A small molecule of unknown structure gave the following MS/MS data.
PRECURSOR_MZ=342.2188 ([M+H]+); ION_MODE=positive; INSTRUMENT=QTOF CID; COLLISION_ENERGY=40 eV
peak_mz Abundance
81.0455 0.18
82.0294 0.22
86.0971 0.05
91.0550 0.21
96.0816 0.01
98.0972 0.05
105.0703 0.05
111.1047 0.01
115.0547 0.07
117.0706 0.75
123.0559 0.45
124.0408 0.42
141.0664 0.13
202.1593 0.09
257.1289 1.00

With [M+H]+ as the ion type, we get M = 342.2188 - 1.0073 = 341.2115.
Mass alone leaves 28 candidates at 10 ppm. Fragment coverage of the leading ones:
C17H28FN3O3 +0.2 ppm, 58%
C20H27N3O2 +3.5 ppm, 75%
C15H28ClN7 +6.0 ppm, 52%
C20H27N3O2 accounts for the largest share of fragment intensity and is selected (+3.5 ppm, RDBE 9).
Product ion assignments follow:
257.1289 C15H17N2O2+, loss of piperidine (C5H11N)
202.1593 C14H20N+, loss of C6H8N2O2
141.0664 C6H9N2O2+, loss of C14H19N
124.0408 C6H6NO2+, loss of C14H22N2
123.0559 C6H7N2O+, loss of C14H21NO
117.0706 C9H9+, loss of C11H19N3O2
91.0550 C7H7+, loss of C13H21N3O2; benzyl/tropylium
82.0294 C4H4NO+, loss of C16H24N2O
81.0455 C4H5N2+, loss of C16H23NO2
Fragment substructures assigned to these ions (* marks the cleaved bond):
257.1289 *CC(Cc1ccccc1)NC(=O)c1c(C)noc1C
202.1593 *C(Cc1ccccc1)CN1CCCCC1
141.0664 *NC(=O)c1c(C)noc1C
124.0408 *C(=O)c1c(C)noc1C
The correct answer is 3,5-dimethyl-N-[1-phenyl-3-(piperidin-1-yl)propan-2-yl]-1,2-oxazole-4-carboxamide, C20H27N3O2, SMILES Cc1noc(C)c1C(=O)NC(Cc1ccccc1)CN1CCCCC1.
